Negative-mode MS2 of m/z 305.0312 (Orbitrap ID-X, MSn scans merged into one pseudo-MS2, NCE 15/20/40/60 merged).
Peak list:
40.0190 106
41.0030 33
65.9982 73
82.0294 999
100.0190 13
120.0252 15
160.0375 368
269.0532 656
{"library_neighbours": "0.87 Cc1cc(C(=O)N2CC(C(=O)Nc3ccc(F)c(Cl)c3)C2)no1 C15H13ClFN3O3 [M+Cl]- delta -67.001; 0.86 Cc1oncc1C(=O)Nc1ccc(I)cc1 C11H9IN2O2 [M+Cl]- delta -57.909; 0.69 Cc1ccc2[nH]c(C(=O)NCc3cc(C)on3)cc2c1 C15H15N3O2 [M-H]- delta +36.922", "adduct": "[M+Cl]-", "formula": "C12H9F3N2O2", "fragments": "269.0532 C12H8F3N2O2-; 160.0375 C7H5F3N-; 82.0294 C4H4NO-; 65.9982 C3NO-; 40.0190 C2H2N-", "name": "leflunomide", "smiles": "Cc1oncc1C(=O)Nc1ccc(C(F)(F)F)cc1"}
